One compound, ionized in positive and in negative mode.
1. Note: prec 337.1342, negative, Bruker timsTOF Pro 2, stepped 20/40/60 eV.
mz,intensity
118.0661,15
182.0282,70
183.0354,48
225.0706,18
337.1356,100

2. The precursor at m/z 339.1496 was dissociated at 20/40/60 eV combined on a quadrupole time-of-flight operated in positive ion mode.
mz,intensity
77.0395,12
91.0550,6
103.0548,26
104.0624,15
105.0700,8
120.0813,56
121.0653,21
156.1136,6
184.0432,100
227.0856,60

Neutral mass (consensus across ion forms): 338.1415 from 337.1342 as [M-H]-, 338.1423 from 339.1496 as [M+H]+
formula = C15H22N4O3S
fragments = from the [M+H]+ precursor, 227.0856 C10H15N2O2S+, 184.0432 C8H10NO2S+, 104.0624 C8H8+, 103.0548 C8H7+, 77.0395 C6H5+
smiles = CCCc1noc(CN(C)C(C)c2ccc(S(N)(=O)=O)cc2)n1
